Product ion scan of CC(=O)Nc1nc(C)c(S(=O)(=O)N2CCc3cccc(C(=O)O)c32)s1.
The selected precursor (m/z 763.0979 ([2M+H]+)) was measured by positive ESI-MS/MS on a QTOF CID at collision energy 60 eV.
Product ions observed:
dominant [> 30 %]: [146.0613 [C9H8NO+]]
intermediate [5–30 %]: [144.0454 [C9H6NO+] 176.9785 [C4H5N2O2S2+]]
minor [≤ 5 %]: [118.0670]
CCS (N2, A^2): 257.9
